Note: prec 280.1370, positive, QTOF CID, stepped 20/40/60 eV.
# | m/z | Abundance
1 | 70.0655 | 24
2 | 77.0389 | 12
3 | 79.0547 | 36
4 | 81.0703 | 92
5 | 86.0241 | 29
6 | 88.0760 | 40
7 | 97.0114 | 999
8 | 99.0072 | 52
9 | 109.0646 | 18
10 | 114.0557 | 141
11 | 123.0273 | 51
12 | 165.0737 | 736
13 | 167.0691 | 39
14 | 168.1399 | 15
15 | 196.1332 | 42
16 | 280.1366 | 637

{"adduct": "[M+H]+", "formula": "C15H21NO2S", "smiles": "O=C(N1CCC(O)C1)C1(c2cccs2)CCCCC1"}
